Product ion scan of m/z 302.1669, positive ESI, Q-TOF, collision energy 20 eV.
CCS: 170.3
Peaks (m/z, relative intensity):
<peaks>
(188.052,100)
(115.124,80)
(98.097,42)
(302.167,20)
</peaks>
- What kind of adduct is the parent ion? [M+H]+
- Anyone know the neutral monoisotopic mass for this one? 301.1590
- Possible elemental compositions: C17H20FN3O (+1.9 ppm), C14H24FN3OS (-9.3 ppm), C10H25FN3O4P (+9.8 ppm); 21 CHNOPSFCl formulas within 10 ppm
- Based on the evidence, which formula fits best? C17H20FN3O
- Elucidated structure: c1(-c2c[nH]cc2C(=O)N2CCC(CN)CC2)ccc(F)cc1
